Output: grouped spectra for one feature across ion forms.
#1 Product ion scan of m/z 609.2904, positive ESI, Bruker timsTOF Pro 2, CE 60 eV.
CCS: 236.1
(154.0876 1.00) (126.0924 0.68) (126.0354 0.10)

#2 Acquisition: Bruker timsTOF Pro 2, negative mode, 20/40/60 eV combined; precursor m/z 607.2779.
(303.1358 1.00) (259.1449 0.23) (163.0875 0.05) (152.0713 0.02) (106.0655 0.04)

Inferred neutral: 304.1416 from 609.2904 as [2M+H]+, 304.1426 from 607.2779 as [2M-H]-
Molecular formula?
C16H20N2O4
Q: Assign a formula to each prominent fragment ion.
from the [2M-H]- precursor, 303.1358 C16H19N2O4-; 259.1449 C15H19N2O2-; 163.0875 C9H11N2O-; 106.0655 C7H8N-
What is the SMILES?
Cc1cc(NC(=O)CN2CCCCCC2=O)cc(C(=O)O)c1
